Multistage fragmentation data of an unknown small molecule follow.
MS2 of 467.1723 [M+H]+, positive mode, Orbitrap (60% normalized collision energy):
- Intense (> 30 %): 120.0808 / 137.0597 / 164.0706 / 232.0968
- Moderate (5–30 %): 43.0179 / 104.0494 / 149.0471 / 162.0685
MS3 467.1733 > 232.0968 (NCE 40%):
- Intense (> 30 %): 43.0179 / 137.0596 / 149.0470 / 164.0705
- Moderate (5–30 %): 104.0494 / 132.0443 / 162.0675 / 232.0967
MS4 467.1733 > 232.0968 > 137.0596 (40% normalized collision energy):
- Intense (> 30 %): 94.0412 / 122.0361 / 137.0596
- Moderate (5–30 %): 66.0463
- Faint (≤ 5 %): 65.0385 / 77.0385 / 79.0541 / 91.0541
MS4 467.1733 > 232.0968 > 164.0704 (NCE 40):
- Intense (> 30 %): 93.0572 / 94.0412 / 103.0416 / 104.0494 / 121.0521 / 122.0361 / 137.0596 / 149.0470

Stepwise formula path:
C24H24FN4O5+ -(C11H10FN3O2)-> C13H14NO3+ -(C5H5NO)-> C8H9O2+
FORMULA	C24H23FN4O5
SMILES	COc1cccc(-c2nc(COC(=O)c3nnn(-c4ccc(C)c(F)c4)c3C)c(C)o2)c1OC
